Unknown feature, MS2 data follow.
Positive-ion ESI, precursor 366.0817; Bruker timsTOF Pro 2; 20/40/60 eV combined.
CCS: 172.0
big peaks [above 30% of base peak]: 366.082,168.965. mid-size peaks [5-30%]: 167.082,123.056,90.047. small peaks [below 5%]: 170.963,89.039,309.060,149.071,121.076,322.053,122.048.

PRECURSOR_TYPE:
[M+H]+
Give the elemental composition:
C16H20BrN3O2
Molecular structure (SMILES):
c1(Br)ccccc1CN(C)C(=O)c1c(C)nn(CCO)c1C
